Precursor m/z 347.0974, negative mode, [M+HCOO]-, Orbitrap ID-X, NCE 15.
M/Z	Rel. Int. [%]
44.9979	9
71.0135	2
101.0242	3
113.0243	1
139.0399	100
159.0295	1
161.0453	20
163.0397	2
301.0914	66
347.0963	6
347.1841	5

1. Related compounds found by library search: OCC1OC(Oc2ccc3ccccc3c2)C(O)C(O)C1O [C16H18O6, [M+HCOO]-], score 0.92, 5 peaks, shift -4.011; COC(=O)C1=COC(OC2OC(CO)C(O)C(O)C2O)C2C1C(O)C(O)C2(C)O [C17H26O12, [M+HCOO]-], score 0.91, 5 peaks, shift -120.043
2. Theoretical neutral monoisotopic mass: 302.1002
3. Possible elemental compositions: C11H20F2O5S (-2.5 ppm), C8H23N4O2PS2 (-2.7 ppm), C13H18O8 (-3.2 ppm); 25 CHNOPSFCl formulas within 5 ppm
4. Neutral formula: C13H18O8
5. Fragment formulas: 301.0914 C13H17O8-; 161.0453 C6H9O5-; 139.0399 C7H7O3-; 44.9979 CHO2-
6. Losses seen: CH2O2 (formic acid from the adduct) to 301.0914
7. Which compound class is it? Organic oxygen compounds > Organooxygen compounds > Carbohydrates and carbohydrate conjugates
8. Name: 3-methoxy-5-hydroxyphenol-1-O-beta-d-glucopyranoside
9. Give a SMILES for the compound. COc1cc(O)cc(OC2OC(CO)C(O)C(O)C2O)c1
